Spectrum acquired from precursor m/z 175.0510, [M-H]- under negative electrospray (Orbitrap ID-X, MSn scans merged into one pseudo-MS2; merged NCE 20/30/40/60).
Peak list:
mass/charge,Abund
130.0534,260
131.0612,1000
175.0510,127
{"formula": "C9H8N2O2", "neutral_losses": "CO2 (carbon dioxide) to 131.0612", "groups": "carboxylic acid; benzene ring; imidazole", "smiles": "Cc1nc2ccc(C(=O)O)cc2[nH]1"}
